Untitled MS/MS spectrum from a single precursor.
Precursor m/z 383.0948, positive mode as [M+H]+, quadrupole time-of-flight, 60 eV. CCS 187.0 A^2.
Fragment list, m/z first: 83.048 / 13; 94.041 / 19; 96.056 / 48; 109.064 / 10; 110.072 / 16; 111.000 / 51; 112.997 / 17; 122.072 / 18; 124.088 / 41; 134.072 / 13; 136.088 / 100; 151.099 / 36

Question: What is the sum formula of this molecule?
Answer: C16H19ClN4O3S
Question: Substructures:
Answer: lactam; sulfonamide; benzene ring; pyrazole; aryl chloride
Question: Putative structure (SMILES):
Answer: n1(CC)nccc1N1CCCC(NS(=O)(=O)c2cccc(Cl)c2)C1=O
